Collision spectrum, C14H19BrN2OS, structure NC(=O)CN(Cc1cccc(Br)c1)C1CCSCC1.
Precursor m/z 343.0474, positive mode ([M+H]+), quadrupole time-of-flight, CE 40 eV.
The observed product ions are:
Product m/z,Abundance,assignment
90.0471,41,C7H6+
99.0280,26,C5H7S+
101.0423,113,C5H9S+
168.9656,1000,C7H6Br+
197.9917,57,C8H9BrN+
238.0224,27,C11H13BrN+
